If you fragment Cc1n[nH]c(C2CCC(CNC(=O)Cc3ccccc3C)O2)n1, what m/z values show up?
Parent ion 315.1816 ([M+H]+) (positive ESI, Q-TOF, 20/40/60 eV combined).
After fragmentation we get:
77.0391 3 C6H5+
79.0549 3 C6H7+
80.0502 2 C5H6N+
84.0560 3 C3H6N3+
103.0546 2 C8H7+
105.0704 30 C8H9+
107.0610 2 C6H7N2+
110.0722 3 C5H8N3+
112.0512 4 C4H6N3O+
122.0721 10 C6H8N3+
124.0877 2 C6H10N3+
136.0877 6 C7H10N3+
138.1031 3 C7H12N3+
148.0878 38 C8H10N3+
165.1143 9 C8H13N4+
166.0989 27 C8H12N3O+
183.1249 30 C8H15N4O+
297.1721 10 C17H21N4O+
315.1822 100 C17H23N4O2+
Ion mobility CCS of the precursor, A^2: 176.3
